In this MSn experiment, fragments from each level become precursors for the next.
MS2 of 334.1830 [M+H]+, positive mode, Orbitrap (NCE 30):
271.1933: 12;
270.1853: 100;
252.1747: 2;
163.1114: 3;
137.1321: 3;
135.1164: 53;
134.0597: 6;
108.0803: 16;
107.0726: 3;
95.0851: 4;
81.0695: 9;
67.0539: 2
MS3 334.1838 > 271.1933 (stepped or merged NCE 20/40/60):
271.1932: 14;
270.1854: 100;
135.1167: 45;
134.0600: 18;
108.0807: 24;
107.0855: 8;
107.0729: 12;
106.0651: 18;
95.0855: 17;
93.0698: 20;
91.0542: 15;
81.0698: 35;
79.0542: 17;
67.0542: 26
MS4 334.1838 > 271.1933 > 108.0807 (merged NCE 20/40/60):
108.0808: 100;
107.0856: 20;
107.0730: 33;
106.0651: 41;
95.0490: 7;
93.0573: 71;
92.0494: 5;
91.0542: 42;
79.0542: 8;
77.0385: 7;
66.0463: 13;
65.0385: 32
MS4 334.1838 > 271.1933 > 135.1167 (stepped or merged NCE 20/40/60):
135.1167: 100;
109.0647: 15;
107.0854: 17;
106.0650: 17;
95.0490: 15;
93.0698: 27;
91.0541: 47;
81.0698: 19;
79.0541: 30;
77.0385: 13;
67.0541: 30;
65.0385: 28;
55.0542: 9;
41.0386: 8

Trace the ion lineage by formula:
C19H28NO2S+ -(CH3OS)-> C18H25NO+ -(C11H15O)-> C7H10N+
C19H28NO2S+ -(CH3OS)-> C18H25NO+ -(C8H10NO)-> C10H15+
{"formula": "C19H27NO2S", "smiles": "C[S+]([O-])Cc1cccc(NC(=O)C2CCC3CCCCC3C2)c1"}
